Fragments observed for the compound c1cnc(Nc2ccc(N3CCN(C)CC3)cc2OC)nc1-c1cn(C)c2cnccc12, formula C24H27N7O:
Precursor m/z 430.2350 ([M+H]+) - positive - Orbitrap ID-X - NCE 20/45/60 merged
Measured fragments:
{42.034(51) = C2H4N+; 56.049(43) = C3H6N+; 58.065(131) = C3H8N+; 70.065(173) = C4H8N+; 71.073(69) = C4H9N+; 72.081(74) = C4H10N+; 300.125(59) = C18H14N5+; 313.132(44); 327.136(92) = C19H15N6+; 339.136(203) = C20H15N6+; 341.152(184) = C20H17N6+; 345.147(220) = C19H17N6O+; 358.153(43) = C20H18N6O+; 371.163(55) = C21H19N6O+; 373.179(80) = C21H21N6O+; 430.235(999) = C24H28N7O+}
